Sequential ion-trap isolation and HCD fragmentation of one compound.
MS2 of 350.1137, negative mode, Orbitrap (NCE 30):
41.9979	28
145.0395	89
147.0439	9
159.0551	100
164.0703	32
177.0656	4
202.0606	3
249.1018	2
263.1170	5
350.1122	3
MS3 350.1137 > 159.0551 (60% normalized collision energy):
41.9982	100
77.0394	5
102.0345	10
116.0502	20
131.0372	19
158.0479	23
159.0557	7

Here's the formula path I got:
C19H16N3O4- -(C10H9NO3)-> C9H7N2O-
ADDUCT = [M-H]-
FORMULA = C19H17N3O4
CLASS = Carboxylic acids and derivatives / Amino acids, peptides, and analogues
SMILES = O=C(Cn1cnc2ccccc2c1=O)NC(Cc1ccccc1)C(=O)O
